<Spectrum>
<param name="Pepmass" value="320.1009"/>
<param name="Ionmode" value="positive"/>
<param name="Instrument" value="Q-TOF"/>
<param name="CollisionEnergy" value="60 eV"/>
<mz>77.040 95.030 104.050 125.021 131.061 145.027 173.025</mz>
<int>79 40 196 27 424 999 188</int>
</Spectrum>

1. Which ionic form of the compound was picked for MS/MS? [M+H]+
2. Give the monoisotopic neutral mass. 319.0932
3. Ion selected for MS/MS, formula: C16H13F3N3O+
4. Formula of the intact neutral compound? C16H12F3N3O
5. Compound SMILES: O=C(NCc1nc2ccccc2[nH]1)c1cccc(C(F)(F)F)c1
6. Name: N-[(1H-1,3-benzodiazol-2-yl)methyl]-3-(trifluoromethyl)benzamide
